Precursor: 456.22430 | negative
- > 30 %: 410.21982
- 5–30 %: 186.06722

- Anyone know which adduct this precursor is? [M+HCOO]-
- Possible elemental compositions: C14H33N7O5S (-0.7 ppm), C22H32ClF2N3 (+2.0 ppm), C22H29N5O3 (-2.3 ppm); 31 CHNOPSFCl formulas within 5 ppm
- Suggest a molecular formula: C22H29N5O3
- Which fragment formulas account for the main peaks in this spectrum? 410.21982 C22H28N5O3-; 186.06722 C10H8N3O-
- Rings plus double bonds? 11
- Contained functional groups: amide, urea, pyridine, piperidine
- Putative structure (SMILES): CCC(CC)C(=O)N1CCC(NC(=O)Nc2ccc(Oc3cccnc3)nc2)CC1
- Instrument: Orbitrap ID-X
- Which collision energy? NCE 15
